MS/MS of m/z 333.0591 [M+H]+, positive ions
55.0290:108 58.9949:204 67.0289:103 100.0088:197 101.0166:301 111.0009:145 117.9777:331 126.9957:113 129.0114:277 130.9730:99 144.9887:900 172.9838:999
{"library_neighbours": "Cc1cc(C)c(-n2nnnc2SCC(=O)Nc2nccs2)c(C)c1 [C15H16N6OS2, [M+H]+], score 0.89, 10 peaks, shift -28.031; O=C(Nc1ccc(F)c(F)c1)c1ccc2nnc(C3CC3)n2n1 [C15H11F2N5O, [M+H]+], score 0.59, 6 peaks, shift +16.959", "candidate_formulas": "C13H12N6OS2 (+1.3 ppm), C17H11ClF2N2O (-2.9 ppm), C8H13F5O8 (-3.7 ppm), C12H13F5O3S (+3.8 ppm); 53 CHNOPSFCl formulas within 5 ppm", "formula": "C13H12N6OS2", "fragments": "172.9838 C5H5N2OS2+; 144.9887 C4H5N2S2+; 101.0166 C3H5N2S+", "rdbe": "11", "groups": "amide; thioether; benzene ring; thiazole", "smiles": "Cc1ccc(-n2nnnc2SCC(=O)Nc2nccs2)cc1", "instrument": "Orbitrap ID-X, MSn scans merged into one pseudo-MS2", "collision_energy": "NCE 15/20/40/60 merged"}
